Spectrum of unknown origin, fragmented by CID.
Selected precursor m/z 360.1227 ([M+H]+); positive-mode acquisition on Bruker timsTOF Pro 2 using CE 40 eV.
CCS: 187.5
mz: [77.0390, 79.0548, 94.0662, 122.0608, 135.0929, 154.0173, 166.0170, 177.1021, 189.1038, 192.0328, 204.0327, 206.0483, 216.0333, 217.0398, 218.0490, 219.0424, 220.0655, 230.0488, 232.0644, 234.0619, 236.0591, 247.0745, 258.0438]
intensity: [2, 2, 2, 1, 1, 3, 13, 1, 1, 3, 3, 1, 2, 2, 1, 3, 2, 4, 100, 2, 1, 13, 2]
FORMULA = C17H18ClN5O2
SMILES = N#Cc1cnc(N2CCCC(O)(Cc3nc(C4CC4)no3)C2)c(Cl)c1
